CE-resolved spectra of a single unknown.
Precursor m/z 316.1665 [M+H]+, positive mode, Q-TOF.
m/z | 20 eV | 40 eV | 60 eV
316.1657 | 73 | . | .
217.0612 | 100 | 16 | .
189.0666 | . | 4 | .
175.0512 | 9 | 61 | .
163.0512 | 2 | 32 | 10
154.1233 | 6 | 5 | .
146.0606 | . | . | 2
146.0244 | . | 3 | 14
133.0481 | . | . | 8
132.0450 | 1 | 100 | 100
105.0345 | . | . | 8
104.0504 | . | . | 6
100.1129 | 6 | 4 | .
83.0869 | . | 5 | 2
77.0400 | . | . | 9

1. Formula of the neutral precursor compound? C17H21N3O3
2. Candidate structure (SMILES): CC1(C)CCCN1C(=O)CCn1c(=O)[nH]c(=O)c2ccccc21
